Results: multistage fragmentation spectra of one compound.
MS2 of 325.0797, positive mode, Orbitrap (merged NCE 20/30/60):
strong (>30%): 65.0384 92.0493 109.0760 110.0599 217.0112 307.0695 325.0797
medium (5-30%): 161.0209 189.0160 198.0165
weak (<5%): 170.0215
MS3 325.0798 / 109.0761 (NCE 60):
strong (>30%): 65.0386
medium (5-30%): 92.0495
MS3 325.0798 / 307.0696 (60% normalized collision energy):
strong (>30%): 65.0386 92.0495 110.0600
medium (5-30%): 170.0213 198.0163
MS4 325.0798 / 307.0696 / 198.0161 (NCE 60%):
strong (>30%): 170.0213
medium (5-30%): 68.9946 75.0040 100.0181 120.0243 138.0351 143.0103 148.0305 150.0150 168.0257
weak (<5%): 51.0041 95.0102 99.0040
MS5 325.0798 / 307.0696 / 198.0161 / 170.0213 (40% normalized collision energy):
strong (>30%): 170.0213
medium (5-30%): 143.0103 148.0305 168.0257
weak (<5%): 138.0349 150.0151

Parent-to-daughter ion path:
C15H12F3N2O3+, minus C9H3F3O3 gives C6H9N2+
C15H12F3N2O3+, minus H2O gives C15H10F3N2O2+, minus C6H7NO gives C9H3F3NO+, minus CO gives C8H3F3N+
Question: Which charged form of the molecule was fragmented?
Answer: [M+H]+
Question: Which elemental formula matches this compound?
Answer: C15H11F3N2O3
Question: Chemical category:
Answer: Trifluoromethylbenzenes
Question: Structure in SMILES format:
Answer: Cc1cccc(NC(=O)c2ccc(C(F)(F)F)cc2C(=O)O)n1
